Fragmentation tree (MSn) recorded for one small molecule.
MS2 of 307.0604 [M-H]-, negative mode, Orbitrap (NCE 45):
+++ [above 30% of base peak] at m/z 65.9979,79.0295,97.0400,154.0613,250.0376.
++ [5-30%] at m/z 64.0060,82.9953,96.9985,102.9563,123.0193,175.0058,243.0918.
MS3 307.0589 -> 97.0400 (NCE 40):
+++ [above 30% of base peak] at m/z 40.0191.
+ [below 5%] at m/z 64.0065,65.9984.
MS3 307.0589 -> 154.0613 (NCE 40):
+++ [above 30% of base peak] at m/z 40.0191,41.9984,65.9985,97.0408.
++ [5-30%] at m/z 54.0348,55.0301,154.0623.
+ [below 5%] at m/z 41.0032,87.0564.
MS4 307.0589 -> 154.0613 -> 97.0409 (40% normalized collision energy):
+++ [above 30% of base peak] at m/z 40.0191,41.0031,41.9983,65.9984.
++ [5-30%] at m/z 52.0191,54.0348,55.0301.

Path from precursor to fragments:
C13H12ClN4O3- -(C9H7ClN2O2)-> C4H5N2O-
C13H12ClN4O3- -(C7H4ClNO)-> C6H8N3O2- -(C2H3NO)-> C4H5N2O-
Molecular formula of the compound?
C13H13ClN4O3
Predicted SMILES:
C(=O)(Nc1cccc(Cl)c1)Nc1cc(=O)n(C)c(=O)n1C
Name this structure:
N-(3-chlorophenyl)-N'-(1,3-dimethyl-2,6-dioxo-1,2,3,6-tetrahydro-4-pyrimidinyl)urea
